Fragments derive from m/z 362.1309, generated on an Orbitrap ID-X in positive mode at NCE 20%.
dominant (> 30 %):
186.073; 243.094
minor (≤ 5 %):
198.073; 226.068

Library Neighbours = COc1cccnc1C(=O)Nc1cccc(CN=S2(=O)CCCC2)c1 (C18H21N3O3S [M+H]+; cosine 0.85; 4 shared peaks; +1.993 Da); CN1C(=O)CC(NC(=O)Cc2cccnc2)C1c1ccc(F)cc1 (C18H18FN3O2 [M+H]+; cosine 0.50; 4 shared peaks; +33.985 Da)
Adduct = [M+H]+
Candidate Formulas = C16H19F4N3S (+0.1 ppm), C18H17F2N3O3 (-0.5 ppm), C11H23ClF2N5O2P (-2.7 ppm), C13H20F5N3OS (-3.0 ppm), C11H23NO12 (+4.4 ppm); 46 CHNOPSFCl formulas within 5 ppm
Formula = C18H17F2N3O3
Precursor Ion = C18H18F2N3O3+
Smiles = COc1cc(F)c(C2CNC(=O)C2NC(=O)Nc2ccccc2)c(F)c1
